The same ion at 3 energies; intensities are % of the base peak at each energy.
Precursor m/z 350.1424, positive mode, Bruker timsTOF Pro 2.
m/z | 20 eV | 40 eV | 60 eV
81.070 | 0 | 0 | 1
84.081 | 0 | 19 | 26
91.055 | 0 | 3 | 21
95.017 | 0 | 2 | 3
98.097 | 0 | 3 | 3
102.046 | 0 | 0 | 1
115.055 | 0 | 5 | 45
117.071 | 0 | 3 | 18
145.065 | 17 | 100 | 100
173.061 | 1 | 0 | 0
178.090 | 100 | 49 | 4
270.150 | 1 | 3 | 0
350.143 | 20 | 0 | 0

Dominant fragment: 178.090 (C7H16NO2S+) at low energy, 145.065 (C10H9O+) at high energy.
Adduct: [M+H]+
Fragments: 178.090 C7H16NO2S+, 145.065 C10H9O+, 117.071 C9H9+, 115.055 C9H7+, 91.055 C7H7+, 84.081 C5H10N+
Formula: C18H23NO4S
Smiles: Cc1ccc2c(CC(=O)N3CCCCC3CS(C)(=O)=O)coc2c1
Name: 1-[2-(methanesulfonylmethyl)piperidin-1-yl]-2-(6-methyl-1-benzofuran-3-yl)ethan-1-one
